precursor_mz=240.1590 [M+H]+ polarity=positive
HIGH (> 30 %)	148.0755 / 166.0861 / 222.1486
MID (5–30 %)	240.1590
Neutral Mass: 239.1521
Candidate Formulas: C11H23F2NS (-0.9 ppm), C13H21NO3 (-1.8 ppm), C8H22ClN5O (+1.8 ppm), C6H21N7OS (-4.6 ppm), C6H18FN7O2 (+4.7 ppm); 6 CHNOPSFCl formulas within 5 ppm
Formula: C13H21NO3
Precursor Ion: C13H22NO3+
Neutral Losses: H2O (water) to 222.1486
Rdbe: 4
Class: Benzyl alcohols
Groups: phenol, alcohol, secondary amine, benzene ring
Smiles: CC(C)(C)NCC(O)c1ccc(O)c(CO)c1
Name: Salbutamol
Instrument: Orbitrap ID-X
Collision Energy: 15% (normalized)
